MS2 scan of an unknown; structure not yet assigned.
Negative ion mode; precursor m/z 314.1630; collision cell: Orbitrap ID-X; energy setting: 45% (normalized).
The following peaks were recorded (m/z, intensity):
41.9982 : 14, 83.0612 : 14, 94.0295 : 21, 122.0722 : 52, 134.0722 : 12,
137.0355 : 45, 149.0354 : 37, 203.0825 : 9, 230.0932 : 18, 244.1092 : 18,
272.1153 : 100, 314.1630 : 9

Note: [M-H]- assumed; M = 314.1630 + 1.0073 = 315.1703 Da.
11 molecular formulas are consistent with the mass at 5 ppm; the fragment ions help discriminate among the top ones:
C13H22FN5O3 -1.2 ppm, 57%
C8H23ClFN9O +1.5 ppm, 75%
C16H21N5O2 +2.4 ppm, 100%
Result: C16H21N5O2 explains the most MS/MS signal at +2.4 ppm, RDBE 9.
Breaking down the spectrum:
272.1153 C13H14N5O2-, loss of propene (C3H6)
149.0354 C7H5N2O2-, loss of C9H15N3
137.0355 C6H5N2O2-, loss of C10H15N3
122.0722 C6H8N3-, loss of C10H12N2O2
94.0295 C5H4NO-, loss of C11H16N4O
The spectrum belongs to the C16H21N5O2 compound CC(C)n1cnnc1C1CCN(C(=O)c2cncc(O)c2)CC1.
